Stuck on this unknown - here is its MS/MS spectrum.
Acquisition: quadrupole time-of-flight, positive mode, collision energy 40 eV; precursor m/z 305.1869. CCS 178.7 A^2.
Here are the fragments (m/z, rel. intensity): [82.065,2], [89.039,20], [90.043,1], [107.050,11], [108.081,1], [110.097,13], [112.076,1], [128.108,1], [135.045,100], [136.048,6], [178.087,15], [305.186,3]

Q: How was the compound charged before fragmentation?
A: [M+H]+
Q: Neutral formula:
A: C17H24N2O3
Q: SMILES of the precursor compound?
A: CCN1CCC2OCCN(C(=O)c3cccc(CO)c3)C2C1
